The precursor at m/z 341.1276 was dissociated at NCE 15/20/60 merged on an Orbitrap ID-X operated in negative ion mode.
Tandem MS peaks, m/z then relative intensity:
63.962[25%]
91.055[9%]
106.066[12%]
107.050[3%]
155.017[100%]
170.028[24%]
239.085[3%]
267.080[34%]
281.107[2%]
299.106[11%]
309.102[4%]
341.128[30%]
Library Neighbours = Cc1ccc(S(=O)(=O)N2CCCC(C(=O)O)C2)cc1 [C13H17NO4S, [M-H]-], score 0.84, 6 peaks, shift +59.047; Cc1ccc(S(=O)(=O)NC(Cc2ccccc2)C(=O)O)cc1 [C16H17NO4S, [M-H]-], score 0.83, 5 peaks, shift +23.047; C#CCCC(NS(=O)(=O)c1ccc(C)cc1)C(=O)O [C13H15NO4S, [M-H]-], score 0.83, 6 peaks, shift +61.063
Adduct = [M-H]-
Formula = C14H22N4O4S
Smiles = NC(N)=NCCCC(NS(=O)(=O)c1ccc(C)cc1)C(=O)OC
Name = Tame
